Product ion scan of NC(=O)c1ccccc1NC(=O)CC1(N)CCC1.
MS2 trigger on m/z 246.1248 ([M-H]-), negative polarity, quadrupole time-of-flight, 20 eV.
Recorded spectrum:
117.0456 : 24 (C7H5N2-); 135.0564 : 100 (C7H7N2O-); 159.0561 : 3 (C9H7N2O-); 228.1135 : 17 (C13H14N3O-); 246.1253 : 61 (C13H16N3O2-)
Collision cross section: 159.9
